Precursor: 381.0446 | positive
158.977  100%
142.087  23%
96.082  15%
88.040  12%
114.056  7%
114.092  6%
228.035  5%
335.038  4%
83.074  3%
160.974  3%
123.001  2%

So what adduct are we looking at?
[M+H]+
Candidate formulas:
C14H18Cl2N2O4S (+2.3 ppm), C13H15ClF2N4OS2 (+7.7 ppm), C21H13FO2S2 (+8.5 ppm); 200 CHNOPSFCl formulas within 10 ppm
Determine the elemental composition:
C14H18Cl2N2O4S
Main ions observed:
158.977 C7H5Cl2+, 142.087 C7H12NO2+, 114.056 C5H8NO2+, 96.082 C6H10N+, 88.040 C3H6NO2+
Anyone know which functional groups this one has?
carboxylic acid; tertiary amine; sulfonamide; benzene ring; piperidine; aryl chloride
Output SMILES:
O=C(O)CN1CCC(NS(=O)(=O)Cc2cc(Cl)cc(Cl)c2)CC1
Exam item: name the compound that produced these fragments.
2-{4-[(3,5-dichlorophenyl)methanesulfonamido]piperidin-1-yl}acetic acid
Which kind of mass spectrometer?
Bruker timsTOF Pro 2
Which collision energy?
40 eV
CCS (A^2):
184.0
